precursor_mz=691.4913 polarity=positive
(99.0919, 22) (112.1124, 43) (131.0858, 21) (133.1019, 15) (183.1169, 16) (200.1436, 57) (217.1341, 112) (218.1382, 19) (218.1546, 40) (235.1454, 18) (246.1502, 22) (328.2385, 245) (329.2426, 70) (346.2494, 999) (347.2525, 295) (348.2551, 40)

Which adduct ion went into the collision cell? [2M+H]+. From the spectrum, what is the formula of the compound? C20H31N3O2. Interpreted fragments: 346.2494 C20H32N3O2+, 328.2385 C20H30N3O+, 218.1546 C14H20NO+, 217.1341 C13H17N2O+, 200.1436 C14H18N+, 112.1124 C7H14N+. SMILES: c1cc(C(=O)N(CC(C)(C)O)C2CC2)ccc1CN1CCN(C)CC1. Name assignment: N-cyclopropyl-N-(2-hydroxy-2-methylpropyl)-4-[(4-methylpiperazin-1-yl)methyl]benzamide. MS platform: Bruker timsTOF Pro 2. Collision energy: stepped 20/40/60 eV. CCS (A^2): 262.8.
